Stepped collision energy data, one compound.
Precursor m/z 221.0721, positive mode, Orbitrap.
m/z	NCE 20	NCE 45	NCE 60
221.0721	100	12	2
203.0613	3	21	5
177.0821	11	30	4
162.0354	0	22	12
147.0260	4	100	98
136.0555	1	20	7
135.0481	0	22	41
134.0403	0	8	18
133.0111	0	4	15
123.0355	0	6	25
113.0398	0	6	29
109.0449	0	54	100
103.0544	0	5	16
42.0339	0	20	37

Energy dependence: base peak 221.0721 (C11H10FN2O2+) at low CE -> 109.0449 (C7H6F+) at high CE.
adduct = [M+H]+
formula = C11H9FN2O2
smiles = Cc1nn(-c2cccc(F)c2)cc1C(=O)O
name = 1-(3-fluorophenyl)-3-methyl-1H-pyrazole-4-carboxylic acid
